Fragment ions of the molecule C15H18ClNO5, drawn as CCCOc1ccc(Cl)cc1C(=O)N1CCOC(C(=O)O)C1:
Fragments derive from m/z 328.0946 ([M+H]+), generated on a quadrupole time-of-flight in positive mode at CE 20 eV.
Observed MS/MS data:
197.037	100
141.011	13
153.011	10
169.042	10
328.095	7
154.990	5
179.027	3
